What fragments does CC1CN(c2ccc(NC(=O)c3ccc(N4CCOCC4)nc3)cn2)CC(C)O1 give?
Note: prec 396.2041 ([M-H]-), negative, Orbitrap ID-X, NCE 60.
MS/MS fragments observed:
94.029 999
76.019 323 C5H2N-
135.019 223
322.131 216 C17H16N5O2-
310.131 182 C16H16N5O2-
41.998 168 CNO-
133.077 122 C8H9N2-
86.061 110 C4H8NO-
